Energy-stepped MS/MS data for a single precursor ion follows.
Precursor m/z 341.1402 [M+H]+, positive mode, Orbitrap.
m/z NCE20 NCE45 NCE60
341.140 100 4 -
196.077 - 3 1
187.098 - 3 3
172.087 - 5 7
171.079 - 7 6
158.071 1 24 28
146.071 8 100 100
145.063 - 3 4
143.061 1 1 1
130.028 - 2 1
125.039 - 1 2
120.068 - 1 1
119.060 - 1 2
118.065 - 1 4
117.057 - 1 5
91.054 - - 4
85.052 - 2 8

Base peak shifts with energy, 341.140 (C18H18FN4O2+) first, then 146.071 (C8H8N3+) at the top of the ramp.
fragments: 158.071 C9H8N3+; 146.071 C8H8N3+
formula: C18H17FN4O2
smiles: O=C(COc1ccc(F)cc1)NCCn1cc(-c2ccncc2)cn1
name: 2-(4-fluorophenoxy)-N-{2-[4-(pyridin-4-yl)-1H-pyrazol-1-yl]ethyl}acetamide
